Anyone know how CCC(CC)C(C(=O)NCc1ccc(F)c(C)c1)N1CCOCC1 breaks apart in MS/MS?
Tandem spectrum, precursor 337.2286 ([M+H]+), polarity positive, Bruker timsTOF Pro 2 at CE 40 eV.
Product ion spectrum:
88.076,39 100.076,75 123.061,26 126.092,75 141.115,42 142.122,32 170.154,999
CCS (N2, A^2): 184.7
